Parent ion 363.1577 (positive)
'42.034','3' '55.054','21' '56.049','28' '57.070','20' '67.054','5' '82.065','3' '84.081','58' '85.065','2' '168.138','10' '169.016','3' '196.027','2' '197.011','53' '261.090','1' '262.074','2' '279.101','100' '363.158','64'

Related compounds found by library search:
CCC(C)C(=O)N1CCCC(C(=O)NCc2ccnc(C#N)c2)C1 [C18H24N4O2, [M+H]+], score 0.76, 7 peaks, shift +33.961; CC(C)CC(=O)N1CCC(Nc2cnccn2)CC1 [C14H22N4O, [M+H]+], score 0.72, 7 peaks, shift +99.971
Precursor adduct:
[M+H]+
Formula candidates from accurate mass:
C16H19FN6O3 (+0.4 ppm), C18H23ClN4O2 (-1.5 ppm), C11H22F4N6OS (-2.1 ppm), C12H23F4N4O2P (+2.6 ppm), C21H24F2OS (-3.2 ppm); 45 CHNOPSFCl formulas within 5 ppm
Which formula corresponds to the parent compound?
C18H23ClN4O2
Structure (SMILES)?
CC(C)CC(=O)N1CCC(NC(=O)c2cc3cc(Cl)ccn3n2)CC1
Instrument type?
Orbitrap ID-X
Energy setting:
merged NCE 15/20/60
